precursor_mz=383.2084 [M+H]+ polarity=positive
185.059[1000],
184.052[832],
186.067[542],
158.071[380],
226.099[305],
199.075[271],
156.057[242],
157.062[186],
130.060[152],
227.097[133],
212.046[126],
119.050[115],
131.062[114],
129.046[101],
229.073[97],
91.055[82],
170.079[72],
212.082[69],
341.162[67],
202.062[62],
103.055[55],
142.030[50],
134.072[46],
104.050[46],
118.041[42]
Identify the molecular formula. C21H26N4O3
Anyone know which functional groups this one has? amide; alcohol; pyridine; pyrrolidine; furan; pyrazole
Enter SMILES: CCC1(CO)CCCN1C(=O)c1cc(-c2ccco2)nc2c1cnn2C(C)C
Instrument: Bruker timsTOF Pro 2
Which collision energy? 60 eV
CCS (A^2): 199.2
